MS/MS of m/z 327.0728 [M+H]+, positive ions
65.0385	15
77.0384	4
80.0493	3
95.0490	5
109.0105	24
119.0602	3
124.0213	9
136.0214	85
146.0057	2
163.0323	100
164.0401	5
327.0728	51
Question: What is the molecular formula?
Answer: C16H14N4S2
Question: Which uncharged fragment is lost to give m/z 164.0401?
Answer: C8H7N2S
Question: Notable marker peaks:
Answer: 77.0384 = phenyl
Question: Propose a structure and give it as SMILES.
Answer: c1ccc2c(c1)N=C(NNC1=Nc3ccccc3SC1)CS2
Question: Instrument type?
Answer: Orbitrap ID-X, MSn scans merged into one pseudo-MS2
Question: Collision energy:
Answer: merged NCE 20/30/40/60
